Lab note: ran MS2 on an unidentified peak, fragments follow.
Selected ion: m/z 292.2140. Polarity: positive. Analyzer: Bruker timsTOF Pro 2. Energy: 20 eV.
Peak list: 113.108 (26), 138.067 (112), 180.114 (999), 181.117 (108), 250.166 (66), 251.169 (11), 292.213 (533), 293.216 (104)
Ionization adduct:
[M+H]+
Looking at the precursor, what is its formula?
C15H26N5O+
Formula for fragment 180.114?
C9H14N3O+
Which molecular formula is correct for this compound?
C15H25N5O
Rings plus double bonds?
6
Translate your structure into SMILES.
n1(C(C)C)nc(C)c(NC(=O)N(CCC#N)C(C)C)c1C
